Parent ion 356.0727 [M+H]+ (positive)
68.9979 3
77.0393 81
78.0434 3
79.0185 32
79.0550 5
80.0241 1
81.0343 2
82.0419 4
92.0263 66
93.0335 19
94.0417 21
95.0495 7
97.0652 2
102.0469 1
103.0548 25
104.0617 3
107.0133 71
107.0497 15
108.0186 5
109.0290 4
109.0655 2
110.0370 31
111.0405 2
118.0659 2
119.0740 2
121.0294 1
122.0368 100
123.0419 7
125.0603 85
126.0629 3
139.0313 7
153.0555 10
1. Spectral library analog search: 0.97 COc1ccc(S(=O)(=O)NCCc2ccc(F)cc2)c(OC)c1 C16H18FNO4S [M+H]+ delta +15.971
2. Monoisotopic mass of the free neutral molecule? 355.0645
3. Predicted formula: C16H18ClNO4S
4. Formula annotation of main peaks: 139.0313 C8H8Cl+, 125.0603 C7H9O2+, 107.0497 C7H7O+, 103.0548 C8H7+, 77.0393 C6H5+
5. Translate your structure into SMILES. COc1ccc(S(=O)(=O)NCCc2ccc(Cl)cc2)c(OC)c1
6. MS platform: Bruker timsTOF Pro 2
7. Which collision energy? 60 eV
8. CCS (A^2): 173.9
